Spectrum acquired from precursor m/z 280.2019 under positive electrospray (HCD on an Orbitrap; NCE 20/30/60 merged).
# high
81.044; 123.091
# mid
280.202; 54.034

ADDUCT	[M+H]+
FORMULA	C15H25N3O2
SMILES	CC(C)n1cc(CN2CCCC(CCC(=O)O)C2)cn1
